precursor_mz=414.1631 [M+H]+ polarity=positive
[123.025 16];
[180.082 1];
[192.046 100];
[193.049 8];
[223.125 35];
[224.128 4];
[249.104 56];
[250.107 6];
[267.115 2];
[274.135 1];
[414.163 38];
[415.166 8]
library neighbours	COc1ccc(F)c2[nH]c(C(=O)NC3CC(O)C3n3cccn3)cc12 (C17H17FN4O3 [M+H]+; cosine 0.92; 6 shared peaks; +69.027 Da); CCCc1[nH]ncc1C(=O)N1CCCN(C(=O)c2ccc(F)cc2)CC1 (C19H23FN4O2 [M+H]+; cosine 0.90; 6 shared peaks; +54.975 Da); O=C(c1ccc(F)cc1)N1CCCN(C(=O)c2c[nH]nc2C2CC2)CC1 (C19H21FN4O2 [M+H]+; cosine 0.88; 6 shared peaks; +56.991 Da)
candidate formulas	C14H28N3O9P (-1.2 ppm), C22H21F2N3O3 (+1.8 ppm), C19H25ClF5NO (+3.2 ppm); 138 CHNOPSFCl formulas within 10 ppm
formula	C22H21F2N3O3
smiles	c1(C(=O)N2CCCN(C(=O)c3cccc(F)c3)CC2)cc2c(OC)ccc(F)c2[nH]1
instrument	Bruker timsTOF Pro 2
collision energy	20 eV
ccs	193.7
